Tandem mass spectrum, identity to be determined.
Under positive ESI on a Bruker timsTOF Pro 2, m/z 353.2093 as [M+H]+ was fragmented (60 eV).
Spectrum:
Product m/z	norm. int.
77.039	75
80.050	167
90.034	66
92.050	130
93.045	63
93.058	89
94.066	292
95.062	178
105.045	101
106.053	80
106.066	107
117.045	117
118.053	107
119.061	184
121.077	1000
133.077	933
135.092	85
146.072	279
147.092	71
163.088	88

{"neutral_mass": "352.2012", "precursor_ion": "C19H25N6O+", "fragments": "146.072 C8H8N3+; 133.077 C8H9N2+; 121.077 C7H9N2+; 119.061 C7H7N2+; 94.066 C6H8N+", "formula": "C19H24N6O", "rdbe": "11", "groups": "lactam; aniline nitrogen; nitrile; pyridine; pyrazole", "smiles": "CCN1C(=O)CCC(CNc2nc(C)ccc2C#N)C1c1cnn(C)c1"}
